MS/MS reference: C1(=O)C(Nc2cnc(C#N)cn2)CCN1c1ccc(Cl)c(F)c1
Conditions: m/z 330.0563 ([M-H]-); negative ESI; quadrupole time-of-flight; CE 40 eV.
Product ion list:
- high (> 30 %): 145.0517 [C7H5N4-]; 118.0408 [C6H4N3-]
- mid (5–30 %): 173.0465 [C8H5N4O-]; 144.0439 [C9H6NO-]; 144.0020 [C6H4ClFN-]; 143.0359 [C7H3N4-]; 132.0203 [C6H2N3O-]; 104.0243 [C5H2N3-]
- low (≤ 5 %): 172.0388; 159.0677 [C8H7N4-]; 158.0235; 132.0571 [C7H6N3-]; 130.0404 [C7H4N3-]
Collision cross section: 187.8
